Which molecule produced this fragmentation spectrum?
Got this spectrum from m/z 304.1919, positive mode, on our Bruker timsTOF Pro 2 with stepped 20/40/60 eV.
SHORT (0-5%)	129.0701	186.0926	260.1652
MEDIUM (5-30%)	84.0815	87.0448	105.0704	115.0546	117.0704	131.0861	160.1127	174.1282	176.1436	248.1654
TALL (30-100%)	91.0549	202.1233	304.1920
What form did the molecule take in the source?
[M+H]+
Empirical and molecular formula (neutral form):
C18H25NO3
Does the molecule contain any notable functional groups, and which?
amide, benzene ring, piperidine
So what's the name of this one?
2-(1,3-dioxan-2-yl)-1-(3-methyl-3-phenylpiperidin-1-yl)ethan-1-one
Top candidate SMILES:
CC1(c2ccccc2)CCCN(C(=O)CC2OCCCO2)C1
